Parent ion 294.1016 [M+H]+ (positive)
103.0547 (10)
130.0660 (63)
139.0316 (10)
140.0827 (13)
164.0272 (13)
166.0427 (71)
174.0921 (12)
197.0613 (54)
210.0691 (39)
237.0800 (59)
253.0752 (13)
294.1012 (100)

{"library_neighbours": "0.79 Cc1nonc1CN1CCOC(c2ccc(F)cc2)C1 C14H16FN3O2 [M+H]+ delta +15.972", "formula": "C14H16ClN3O2", "precursor_ion": "C14H17ClN3O2+", "smiles": "Cc1nonc1CN1CCOC(c2ccccc2Cl)C1", "instrument": "Bruker timsTOF Pro 2", "collision_energy": "20/40/60 eV combined"}
